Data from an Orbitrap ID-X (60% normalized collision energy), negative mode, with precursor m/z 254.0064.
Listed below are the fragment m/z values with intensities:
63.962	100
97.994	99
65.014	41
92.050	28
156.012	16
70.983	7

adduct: [M-H]-
formula: C9H9N3O2S2
class: Benzenesulfonamides
smiles: c1cc(S(=O)(=O)Nc2nccs2)ccc1N
name: sulfathiazole
